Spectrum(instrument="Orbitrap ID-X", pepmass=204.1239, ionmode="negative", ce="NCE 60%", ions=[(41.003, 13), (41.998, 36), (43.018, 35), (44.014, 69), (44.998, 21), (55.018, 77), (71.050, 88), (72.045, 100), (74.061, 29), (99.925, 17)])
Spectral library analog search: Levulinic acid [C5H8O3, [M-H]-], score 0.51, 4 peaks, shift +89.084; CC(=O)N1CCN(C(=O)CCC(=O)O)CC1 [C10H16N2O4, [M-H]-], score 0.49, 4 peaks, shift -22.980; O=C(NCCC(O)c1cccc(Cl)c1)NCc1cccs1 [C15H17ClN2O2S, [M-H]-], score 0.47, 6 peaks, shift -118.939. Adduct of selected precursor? [M-H]-. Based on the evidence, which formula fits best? C9H19NO4. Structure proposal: N(CCCO)C(=O)C(O)C(C)(C)CO.
